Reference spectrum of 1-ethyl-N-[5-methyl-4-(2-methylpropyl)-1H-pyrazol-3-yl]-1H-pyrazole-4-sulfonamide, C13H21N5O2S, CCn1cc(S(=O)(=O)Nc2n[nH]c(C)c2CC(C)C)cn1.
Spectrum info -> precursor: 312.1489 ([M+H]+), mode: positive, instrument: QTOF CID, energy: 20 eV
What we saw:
strong (>30%): 110.072 [C5H8N3+] 153.127 312.149 [C13H22N5O2S+]
medium (5-30%): 159.023
weak (<5%): 152.119 [C8H14N3+]
Collision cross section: 172.0
